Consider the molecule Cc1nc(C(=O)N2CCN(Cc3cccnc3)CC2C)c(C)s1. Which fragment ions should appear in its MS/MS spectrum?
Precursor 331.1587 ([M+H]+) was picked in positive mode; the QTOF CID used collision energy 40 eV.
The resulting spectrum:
70.996 3
92.050 11 C6H6N+
94.066 23 C6H8N+
98.085 6 C5H10N2+
98.991 13
112.022 2 C5H6NS+
139.033 8 C6H7N2S+
140.017 100 C6H6NOS+
158.027 3
183.060 7 C8H11N2OS+
238.102 5 C11H16N3OS+
274.102 2 C14H16N3OS+
